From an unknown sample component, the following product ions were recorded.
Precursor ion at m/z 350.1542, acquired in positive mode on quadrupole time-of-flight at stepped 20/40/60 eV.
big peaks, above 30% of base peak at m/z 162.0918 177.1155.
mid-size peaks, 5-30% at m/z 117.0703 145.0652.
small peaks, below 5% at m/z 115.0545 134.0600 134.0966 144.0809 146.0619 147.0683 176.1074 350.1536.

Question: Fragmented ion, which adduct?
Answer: [M+H]+
Question: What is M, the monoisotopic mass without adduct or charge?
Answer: 349.1460
Question: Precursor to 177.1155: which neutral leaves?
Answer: C6H9N2O2S
Question: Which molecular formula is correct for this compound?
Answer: C17H23N3O3S
Question: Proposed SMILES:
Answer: COc1ccc(C)c2c1N(S(=O)(=O)c1cn(C(C)C)cn1)CCC2
